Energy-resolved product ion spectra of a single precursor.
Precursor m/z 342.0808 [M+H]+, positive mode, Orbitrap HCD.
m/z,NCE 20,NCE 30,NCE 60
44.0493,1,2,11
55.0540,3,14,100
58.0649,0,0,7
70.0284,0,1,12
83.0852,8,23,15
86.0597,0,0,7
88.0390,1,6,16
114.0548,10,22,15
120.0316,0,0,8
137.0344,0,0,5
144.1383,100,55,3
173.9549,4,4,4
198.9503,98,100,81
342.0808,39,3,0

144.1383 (C8H18NO+) rules the low-energy spectrum, and 55.0540 (C4H7+) rules the high-energy one.
Q: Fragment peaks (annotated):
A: 198.9503 C6H4BrN2O+; 144.1383 C8H18NO+; 114.0548 C5H8NO2+; 88.0390 C3H6NO2+; 83.0852 C6H11+; 70.0284 C3H4NO+; 55.0540 C4H7+; 44.0493 C2H6N+
Q: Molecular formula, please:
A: C14H20BrN3O2
Q: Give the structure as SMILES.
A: CC(C)CC1COCCN1C(=O)Nc1ccncc1Br
